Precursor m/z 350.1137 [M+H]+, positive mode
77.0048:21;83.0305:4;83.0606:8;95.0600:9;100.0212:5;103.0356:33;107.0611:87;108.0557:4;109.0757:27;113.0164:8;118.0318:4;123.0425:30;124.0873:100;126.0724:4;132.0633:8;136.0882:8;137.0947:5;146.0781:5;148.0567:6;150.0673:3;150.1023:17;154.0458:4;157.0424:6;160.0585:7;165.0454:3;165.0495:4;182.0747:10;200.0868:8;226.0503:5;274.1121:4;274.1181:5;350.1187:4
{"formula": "C14H18F3N3O2S", "precursor_ion": "C14H19F3N3O2S+", "smiles": "Cn1cc(C2CS(=O)CCN2C(=O)CC2(C(F)(F)F)CC2)cn1", "instrument": "Bruker timsTOF Pro 2", "collision_energy": "40 eV", "ccs": "175.3"}
